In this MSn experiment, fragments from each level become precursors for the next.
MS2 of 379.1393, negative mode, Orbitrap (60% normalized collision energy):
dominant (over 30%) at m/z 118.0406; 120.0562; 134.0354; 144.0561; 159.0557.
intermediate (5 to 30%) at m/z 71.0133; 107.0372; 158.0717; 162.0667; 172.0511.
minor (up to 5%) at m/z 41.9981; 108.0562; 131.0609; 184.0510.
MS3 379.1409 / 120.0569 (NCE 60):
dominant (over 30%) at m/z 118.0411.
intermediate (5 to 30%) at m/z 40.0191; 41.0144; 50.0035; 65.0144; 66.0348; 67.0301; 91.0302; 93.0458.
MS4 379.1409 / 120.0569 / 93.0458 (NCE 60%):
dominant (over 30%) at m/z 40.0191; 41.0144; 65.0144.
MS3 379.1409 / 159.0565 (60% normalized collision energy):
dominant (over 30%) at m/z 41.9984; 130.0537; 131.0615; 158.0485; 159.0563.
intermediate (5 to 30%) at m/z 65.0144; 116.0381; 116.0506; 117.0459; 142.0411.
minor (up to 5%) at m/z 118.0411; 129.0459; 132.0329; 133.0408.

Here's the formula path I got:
C20H19N4O4-, minus C14H13NO4 gives C6H6N3-, minus CHN gives C5H5N2-
C20H19N4O4-, minus C11H12N2O3 gives C9H7N2O-
ADDUCT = [M-H]-
FORMULA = C20H20N4O4
NAME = 1-(2-methoxyphenyl)-4-{2-oxo-1H,2H,3H,4H,5H-pyrido[3,4-b][1,4]diazepine-5-carbonyl}pyrrolidin-2-one
SMILES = COc1ccccc1N1CC(C(=O)N2CCC(=O)Nc3ccncc32)CC1=O
